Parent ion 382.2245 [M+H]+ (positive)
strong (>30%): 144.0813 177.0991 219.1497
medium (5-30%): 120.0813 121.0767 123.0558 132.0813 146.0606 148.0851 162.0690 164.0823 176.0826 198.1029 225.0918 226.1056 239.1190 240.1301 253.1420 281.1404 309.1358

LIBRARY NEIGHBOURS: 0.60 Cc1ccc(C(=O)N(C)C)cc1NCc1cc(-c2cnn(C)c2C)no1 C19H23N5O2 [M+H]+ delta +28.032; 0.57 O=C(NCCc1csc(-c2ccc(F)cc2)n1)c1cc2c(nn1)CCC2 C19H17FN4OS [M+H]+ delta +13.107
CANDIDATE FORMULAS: C18H36FNO2S2 (+0.2 ppm), C21H27N5O2 (+2.0 ppm), C17H35NO6S (-3.4 ppm), C14H32FN7S2 (+7.2 ppm); 36 CHNOPSFCl formulas within 10 ppm
FORMULA: C21H27N5O2
FRAGMENTS: 219.1497 C13H19N2O+; 176.0826 C9H10N3O+; 164.0823 C8H10N3O+; 146.0606 C9H8NO+; 144.0813 C10H10N+
GROUPS: amide; aniline nitrogen; benzene ring; pyrazole
SMILES: Cc1ccc(NCc2cc(-c3cnn(C)c3C)no2)cc1C(=O)N(C)C(C)C
INSTRUMENT: Bruker timsTOF Pro 2
COLLISION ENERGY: 40 eV
CCS: 191.9
